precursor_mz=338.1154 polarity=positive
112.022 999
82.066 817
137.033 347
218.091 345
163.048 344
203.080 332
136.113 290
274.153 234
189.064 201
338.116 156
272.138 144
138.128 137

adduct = [M+H]+
candidate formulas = C16H20FN3S2 (-0.4 ppm), C13H18F3N3O2S (+2.8 ppm), C11H15N9O2S (+3.5 ppm), C15H17ClFN5O (-7.2 ppm), C18H18F3NS (-9.1 ppm); 71 CHNOPSFCl formulas within 10 ppm
formula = C13H18F3N3O2S
smiles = CC1(S(=O)(=O)N2CCC(c3ncc(C(F)(F)F)[nH]3)CC2)CC1
name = 1-[(1-methylcyclopropyl)sulfonyl]-4-[5-(trifluoromethyl)-1H-imidazol-2-yl]piperidine
instrument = Bruker timsTOF Pro 2
collision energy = 40 eV
ccs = 169.8
